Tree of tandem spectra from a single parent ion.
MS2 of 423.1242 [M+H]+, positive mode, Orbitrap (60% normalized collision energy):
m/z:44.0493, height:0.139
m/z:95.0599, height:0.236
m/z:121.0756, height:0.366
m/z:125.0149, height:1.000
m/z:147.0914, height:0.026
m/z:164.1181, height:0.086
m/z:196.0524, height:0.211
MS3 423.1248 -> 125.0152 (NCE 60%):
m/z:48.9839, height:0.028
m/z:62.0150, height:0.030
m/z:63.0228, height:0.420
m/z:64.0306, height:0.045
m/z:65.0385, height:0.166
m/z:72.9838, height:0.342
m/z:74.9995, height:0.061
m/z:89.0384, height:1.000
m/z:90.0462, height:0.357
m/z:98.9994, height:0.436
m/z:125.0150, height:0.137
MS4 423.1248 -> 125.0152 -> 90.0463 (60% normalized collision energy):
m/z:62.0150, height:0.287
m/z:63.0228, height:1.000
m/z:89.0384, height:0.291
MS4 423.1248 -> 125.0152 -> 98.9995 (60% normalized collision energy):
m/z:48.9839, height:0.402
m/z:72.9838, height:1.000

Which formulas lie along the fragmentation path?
C19H24ClN4O3S+ -(C12H18N4O3S)-> C7H6Cl+ -(Cl)-> C7H6+
C19H24ClN4O3S+ -(C12H18N4O3S)-> C7H6Cl+ -(C2H2)-> C5H4Cl+
Formula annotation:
C19H23ClN4O3S
What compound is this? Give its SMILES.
O=C(Cc1ccccc1Cl)NCCS(=O)(=O)N1CCN(c2ccccn2)CC1
